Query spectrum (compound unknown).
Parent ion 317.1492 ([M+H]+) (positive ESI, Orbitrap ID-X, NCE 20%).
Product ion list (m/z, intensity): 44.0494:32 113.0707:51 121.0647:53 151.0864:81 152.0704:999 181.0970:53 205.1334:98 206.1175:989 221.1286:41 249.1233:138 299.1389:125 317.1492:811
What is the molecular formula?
C17H20N2O4
Identified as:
N-(3-{[2-(2-methylphenoxy)acetyl]amino}propyl)-2-furamide
Assigned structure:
Cc1ccccc1OCC(=O)NCCCNC(=O)c1ccco1
